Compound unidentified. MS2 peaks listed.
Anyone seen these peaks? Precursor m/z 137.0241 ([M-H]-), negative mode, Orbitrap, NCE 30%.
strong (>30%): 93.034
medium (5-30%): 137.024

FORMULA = C7H6O3
SMILES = O=C(O)c1ccccc1O
NAME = salicylic acid
